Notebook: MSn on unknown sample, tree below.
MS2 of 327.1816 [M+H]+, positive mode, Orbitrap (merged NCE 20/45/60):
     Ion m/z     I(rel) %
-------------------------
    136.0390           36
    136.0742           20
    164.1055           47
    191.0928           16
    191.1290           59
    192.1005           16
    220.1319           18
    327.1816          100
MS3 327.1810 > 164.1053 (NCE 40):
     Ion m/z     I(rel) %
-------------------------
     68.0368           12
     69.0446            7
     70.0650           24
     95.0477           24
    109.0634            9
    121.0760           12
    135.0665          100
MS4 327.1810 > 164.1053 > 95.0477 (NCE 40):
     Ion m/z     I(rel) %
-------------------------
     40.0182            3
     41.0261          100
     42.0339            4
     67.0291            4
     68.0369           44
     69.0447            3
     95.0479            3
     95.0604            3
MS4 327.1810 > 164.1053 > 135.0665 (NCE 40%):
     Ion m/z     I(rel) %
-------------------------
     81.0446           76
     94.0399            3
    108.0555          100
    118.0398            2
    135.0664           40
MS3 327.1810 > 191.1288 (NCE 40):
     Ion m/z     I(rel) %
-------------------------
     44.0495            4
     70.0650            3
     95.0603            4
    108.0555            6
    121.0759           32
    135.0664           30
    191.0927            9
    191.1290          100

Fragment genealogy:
C18H23N4O2+ -(C10H11O2)-> C8H12N4+ -(C4H7N)-> C4H5N3+
C18H23N4O2+ -(C10H11O2)-> C8H12N4+ -(C2H5)-> C6H7N4+
C18H23N4O2+ -(C8H8O2)-> C10H15N4+
Formula: C18H22N4O2
Smiles: Cc1cccc(OC(C)C(=O)Nc2cc(N3CCCC3)ncn2)c1
